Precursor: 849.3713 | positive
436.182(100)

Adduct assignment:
[2M+Na]+
Q: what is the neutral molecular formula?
C23H25F2N3O2
MS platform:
Bruker timsTOF Pro 2
CE:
20 eV
Collision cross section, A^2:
278.2
